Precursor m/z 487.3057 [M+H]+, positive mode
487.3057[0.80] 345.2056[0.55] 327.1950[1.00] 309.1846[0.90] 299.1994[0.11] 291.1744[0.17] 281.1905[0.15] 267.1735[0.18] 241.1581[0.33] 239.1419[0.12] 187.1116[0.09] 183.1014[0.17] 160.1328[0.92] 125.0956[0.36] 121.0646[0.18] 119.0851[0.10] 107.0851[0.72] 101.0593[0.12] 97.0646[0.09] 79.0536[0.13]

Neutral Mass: 486.2981
Candidate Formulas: C21H44ClFN4O5 (0.0 ppm), C29H42O6 (+0.6 ppm), C23H43N4O5P (+2.7 ppm); 57 CHNOPSFCl formulas within 5 ppm
Formula: C29H42O6
Class: Lipids and lipid-like molecules > Steroids and steroid derivatives > Pregnane steroids
Name: Hydrocortisone cypionate
Smiles: CC12CCC(=O)C=C1CCC1C2C(O)CC2(C)C1CCC2(O)C(=O)COC(=O)CCC1CCCC1
Instrument: Orbitrap ID-X
Collision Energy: 20% (normalized)
